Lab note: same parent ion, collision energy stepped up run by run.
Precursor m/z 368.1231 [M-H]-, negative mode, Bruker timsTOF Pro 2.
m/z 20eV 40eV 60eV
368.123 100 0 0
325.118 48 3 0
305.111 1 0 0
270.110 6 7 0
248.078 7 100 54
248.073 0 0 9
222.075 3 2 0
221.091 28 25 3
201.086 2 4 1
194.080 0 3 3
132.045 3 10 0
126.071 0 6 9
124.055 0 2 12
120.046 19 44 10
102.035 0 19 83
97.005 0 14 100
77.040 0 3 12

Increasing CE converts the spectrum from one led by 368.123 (C17H17F3N3O3-) to one led by 97.005 (C3HN2O2-).
FRAGMENTS: 124.055 C7H7FN-, 97.005 C3HN2O2-, 77.040 C6H5-
FORMULA: C17H18F3N3O3
NAME: 2-[(5-phenyl-1,3,4-oxadiazol-2-yl)oxy]-N-[3-(trifluoromethyl)cyclohexyl]acetamide
SMILES: O=C(COc1nnc(-c2ccccc2)o1)NC1CCCC(C(F)(F)F)C1
